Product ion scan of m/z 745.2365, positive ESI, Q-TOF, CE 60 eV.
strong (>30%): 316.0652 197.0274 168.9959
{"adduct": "[2M+H]+", "formula": "C19H20N2O4S", "groups": "amide, sulfone, benzene ring", "smiles": "CCS(=O)(=O)c1ccccc1C(=O)Nc1cccc(C(=O)NC2CC2)c1"}
